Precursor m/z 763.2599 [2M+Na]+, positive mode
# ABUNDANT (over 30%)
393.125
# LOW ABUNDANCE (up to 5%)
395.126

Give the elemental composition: C20H22N2O3S. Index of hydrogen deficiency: 11. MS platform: Bruker timsTOF Pro 2. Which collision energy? 40 eV. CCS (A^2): 267.1.
